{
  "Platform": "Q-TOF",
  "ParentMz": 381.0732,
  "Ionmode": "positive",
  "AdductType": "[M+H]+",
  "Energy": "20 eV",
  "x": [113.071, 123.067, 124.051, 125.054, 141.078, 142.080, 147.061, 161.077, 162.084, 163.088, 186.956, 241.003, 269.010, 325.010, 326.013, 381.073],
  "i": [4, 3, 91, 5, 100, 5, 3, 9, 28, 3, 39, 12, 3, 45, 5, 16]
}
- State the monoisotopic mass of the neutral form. 380.0648
- State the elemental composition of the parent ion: C16H19BrFN4O+
- Key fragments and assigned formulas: 325.010 C12H11BrFN4O+, 141.078 C5H9N4O+, 124.051 C5H6N3O+
- Suggest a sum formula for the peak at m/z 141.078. C5H9N4O+
- Neutral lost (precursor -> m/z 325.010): C4H8
- Elemental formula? C16H18BrFN4O
- How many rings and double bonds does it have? 9
- Which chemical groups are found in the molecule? amide; benzene ring; aryl fluoride; aryl bromide
- 2D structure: O=C(NC(CC1CC1)c1cc(F)cc(Br)c1)c1nnn(C)c1C
- Compound: N-[1-(3-bromo-5-fluorophenyl)-2-cyclopropylethyl]-1,5-dimethyl-1H-1,2,3-triazole-4-carboxamide
